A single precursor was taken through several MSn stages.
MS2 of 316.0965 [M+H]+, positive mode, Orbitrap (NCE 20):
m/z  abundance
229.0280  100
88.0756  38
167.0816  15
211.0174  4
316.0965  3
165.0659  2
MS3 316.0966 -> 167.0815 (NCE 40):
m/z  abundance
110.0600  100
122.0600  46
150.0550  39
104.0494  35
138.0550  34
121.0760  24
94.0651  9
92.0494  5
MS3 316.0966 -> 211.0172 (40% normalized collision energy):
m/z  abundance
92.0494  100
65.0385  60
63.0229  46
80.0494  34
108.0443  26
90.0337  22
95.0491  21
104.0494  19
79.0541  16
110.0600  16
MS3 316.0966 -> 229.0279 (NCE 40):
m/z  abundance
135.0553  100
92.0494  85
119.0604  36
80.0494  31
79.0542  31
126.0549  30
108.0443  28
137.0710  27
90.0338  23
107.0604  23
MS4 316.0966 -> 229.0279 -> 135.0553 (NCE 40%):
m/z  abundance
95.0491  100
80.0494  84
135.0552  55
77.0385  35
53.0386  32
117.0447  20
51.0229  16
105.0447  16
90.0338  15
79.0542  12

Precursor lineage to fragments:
C12H18N3O5S+ -(C4H7NO3S)-> C8H11N2O2+
C12H18N3O5S+ -(C4H11NO2)-> C8H7N2O3S+
C12H18N3O5S+ -(C4H9NO)-> C8H9N2O4S+ -(CH2O3S)-> C7H7N2O+
Q: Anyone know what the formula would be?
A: C12H17N3O5S
Q: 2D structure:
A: O=C(O)c1cccc(CCNS(=O)(=O)N2CCOCC2)n1
